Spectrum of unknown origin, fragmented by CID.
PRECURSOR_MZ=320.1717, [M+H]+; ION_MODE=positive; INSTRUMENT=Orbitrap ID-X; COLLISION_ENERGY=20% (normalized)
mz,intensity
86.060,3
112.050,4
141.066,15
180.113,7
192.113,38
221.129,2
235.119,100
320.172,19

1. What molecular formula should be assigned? C15H21N5O3
2. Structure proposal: Cn1c(C2C(C3CC3)CCN2C(=O)N2CCCC2=O)n[nH]c1=O
